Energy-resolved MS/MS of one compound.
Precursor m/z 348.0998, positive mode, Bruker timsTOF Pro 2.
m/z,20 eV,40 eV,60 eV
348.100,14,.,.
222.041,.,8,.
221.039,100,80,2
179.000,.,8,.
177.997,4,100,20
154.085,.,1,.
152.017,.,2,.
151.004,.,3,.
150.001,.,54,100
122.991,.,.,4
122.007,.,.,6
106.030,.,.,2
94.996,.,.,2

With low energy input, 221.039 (C10H9N2O2S+) is the prominent product ion; with high energy input, 150.001 (C7H4NOS+) is.
Ionized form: [M+H]+
What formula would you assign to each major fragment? 221.039 C10H9N2O2S+; 177.997 C8H4NO2S+; 150.001 C7H4NOS+
Determine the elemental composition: C14H16F3N3O2S
Predicted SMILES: CCN(CCNC(=O)c1cnc(-c2ccco2)s1)CC(F)(F)F
